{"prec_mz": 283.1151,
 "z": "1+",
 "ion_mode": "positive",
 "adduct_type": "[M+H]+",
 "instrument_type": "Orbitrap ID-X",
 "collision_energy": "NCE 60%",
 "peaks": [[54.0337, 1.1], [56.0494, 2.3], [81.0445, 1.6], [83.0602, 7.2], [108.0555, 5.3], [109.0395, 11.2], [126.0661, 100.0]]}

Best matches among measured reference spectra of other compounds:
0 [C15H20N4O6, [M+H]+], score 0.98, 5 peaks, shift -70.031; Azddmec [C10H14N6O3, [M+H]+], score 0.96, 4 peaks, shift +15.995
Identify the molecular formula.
C10H14N6O4
Which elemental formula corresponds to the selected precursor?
C10H15N6O4+
Formula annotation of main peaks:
126.0661 C5H8N3O+; 109.0395 C5H5N2O+; 83.0602 C4H7N2+
Determine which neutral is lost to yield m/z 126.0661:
C5H7N3O3
Which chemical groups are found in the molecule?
alcohol; pyrimidine
Best-matching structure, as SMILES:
Cc1cn(C2OC(CO)C(N=[N+]=[N-])C2O)c(=O)nc1N
